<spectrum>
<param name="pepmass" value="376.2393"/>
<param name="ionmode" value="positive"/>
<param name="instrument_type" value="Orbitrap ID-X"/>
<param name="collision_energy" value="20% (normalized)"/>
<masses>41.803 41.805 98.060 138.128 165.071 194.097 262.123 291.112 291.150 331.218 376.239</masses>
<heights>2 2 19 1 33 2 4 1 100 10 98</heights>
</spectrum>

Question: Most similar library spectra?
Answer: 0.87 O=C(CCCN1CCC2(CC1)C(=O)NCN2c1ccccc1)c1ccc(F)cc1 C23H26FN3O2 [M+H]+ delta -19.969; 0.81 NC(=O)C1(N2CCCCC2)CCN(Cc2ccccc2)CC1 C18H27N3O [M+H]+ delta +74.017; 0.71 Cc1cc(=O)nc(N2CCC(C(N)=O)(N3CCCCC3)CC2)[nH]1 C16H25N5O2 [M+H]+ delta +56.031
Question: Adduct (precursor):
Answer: [M+H]+
Question: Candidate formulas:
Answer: C21H30FN3O2 (-0.5 ppm), C18H34ClF4N (+1.2 ppm), C23H34ClNO (-2.3 ppm), C16H30F5N3O (+3.0 ppm), C18H31F2N3O3 (-3.5 ppm); 16 CHNOPSFCl formulas within 5 ppm
Question: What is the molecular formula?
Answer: C21H30FN3O2
Question: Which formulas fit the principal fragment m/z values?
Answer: 331.218 C20H28FN2O+; 291.150 C16H20FN2O2+; 165.071 C10H10FO+; 98.060 C5H8NO+
Question: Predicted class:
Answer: Carbonyl compounds
Question: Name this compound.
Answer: Pipamperone
Question: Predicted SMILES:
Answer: C1CCCCN1C1(C(N)=O)CCN(CCCC(=O)c2ccc(F)cc2)CC1
